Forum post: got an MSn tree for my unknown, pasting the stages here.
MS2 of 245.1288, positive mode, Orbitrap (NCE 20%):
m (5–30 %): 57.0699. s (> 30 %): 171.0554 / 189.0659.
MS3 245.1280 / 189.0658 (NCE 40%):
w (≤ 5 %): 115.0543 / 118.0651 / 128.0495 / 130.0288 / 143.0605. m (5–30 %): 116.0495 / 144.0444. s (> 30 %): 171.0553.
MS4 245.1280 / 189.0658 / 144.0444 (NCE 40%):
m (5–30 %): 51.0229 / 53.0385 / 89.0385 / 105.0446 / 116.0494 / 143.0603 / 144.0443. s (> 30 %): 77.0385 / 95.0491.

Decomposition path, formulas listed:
C14H17N2O2+, minus C4H8 gives C10H9N2O2+, minus CH3NO gives C9H6NO+
Adduct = [M+H]+
Formula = C14H16N2O2
Smiles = n1cc(C(=O)O)c(-c2ccccc2)n1C(C)(C)C
